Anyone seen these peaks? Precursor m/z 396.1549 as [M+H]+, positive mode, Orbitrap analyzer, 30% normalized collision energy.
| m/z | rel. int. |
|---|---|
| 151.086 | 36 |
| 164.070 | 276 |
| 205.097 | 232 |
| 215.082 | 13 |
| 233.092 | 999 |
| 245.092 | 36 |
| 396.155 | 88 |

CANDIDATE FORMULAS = C21H21N3O5 (-1.3 ppm), C17H17F4N7 (-1.3 ppm), C27H19F2N (-2.4 ppm); 60 CHNOPSFCl formulas within 5 ppm
FORMULA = C21H21N3O5
PRECURSOR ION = C21H22N3O5+
NAME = 1-(2,3-dihydro-1,4-benzodioxin-6-yl)-5-oxo-N-{5H,7H,8H-pyrano[4,3-b]pyridin-3-yl}pyrrolidine-3-carboxamide
SMILES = O=C(Nc1cnc2c(c1)COCC2)C1CC(=O)N(c2ccc3c(c2)OCCO3)C1
